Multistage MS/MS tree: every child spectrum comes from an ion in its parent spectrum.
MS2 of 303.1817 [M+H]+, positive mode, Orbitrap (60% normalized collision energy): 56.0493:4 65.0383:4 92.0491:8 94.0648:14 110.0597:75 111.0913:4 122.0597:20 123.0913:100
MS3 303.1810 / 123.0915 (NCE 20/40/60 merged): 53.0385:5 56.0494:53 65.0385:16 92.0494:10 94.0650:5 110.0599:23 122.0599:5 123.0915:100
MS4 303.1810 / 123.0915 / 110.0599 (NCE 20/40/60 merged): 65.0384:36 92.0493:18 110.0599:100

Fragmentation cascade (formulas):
C16H23N4O2+, minus C9H12N2O2 gives C7H11N2+
1. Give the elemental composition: C16H22N4O2
2. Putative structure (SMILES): COc1ncccc1CNC(=O)CCc1c(C)nn(C)c1C
3. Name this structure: N-[(2-METHOXYPYRIDIN-3-YL)METHYL]-3-(1,3,5-TRIMETHYL-1H-PYRAZOL-4-YL)PROPANAMIDE
